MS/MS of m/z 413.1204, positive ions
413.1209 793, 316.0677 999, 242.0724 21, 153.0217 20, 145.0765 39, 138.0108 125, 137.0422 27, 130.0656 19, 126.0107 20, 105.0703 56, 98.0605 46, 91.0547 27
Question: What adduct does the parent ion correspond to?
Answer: [M+H]+
Question: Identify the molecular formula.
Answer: C21H21ClN4OS
Question: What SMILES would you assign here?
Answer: Cc1ccc(C)c(-n2c(SCC3CCC(=O)N3)nnc2-c2ccccc2Cl)c1
Question: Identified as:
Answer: 5-({[5-(2-chlorophenyl)-4-(2,5-dimethylphenyl)-4H-1,2,4-triazol-3-yl]sulfanyl}methyl)pyrrolidin-2-one
Question: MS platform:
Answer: Bruker timsTOF Pro 2
Question: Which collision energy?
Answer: 20/40/60 eV combined
Question: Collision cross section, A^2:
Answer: 187.5
